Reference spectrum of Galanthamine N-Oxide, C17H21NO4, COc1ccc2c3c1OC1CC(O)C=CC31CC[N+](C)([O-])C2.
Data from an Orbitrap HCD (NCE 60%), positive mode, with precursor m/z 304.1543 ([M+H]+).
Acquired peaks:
198.0673 1.00 = C13H10O2+
213.0908 0.68 = C14H13O2+
182.0724 0.16 = C13H10O+
185.0957 0.09 = C13H13O+
286.1438 0.09 = C17H20NO3+
183.0438 0.08 = C12H7O2+
181.0646 0.06 = C13H9O+
60.0441 0.06 = C2H6NO+
170.0723 0.06 = C12H10O+
197.0593 0.05 = C13H9O2+
216.1017 0.04 = C13H14NO2+
55.0176 0.04 = C3H3O+
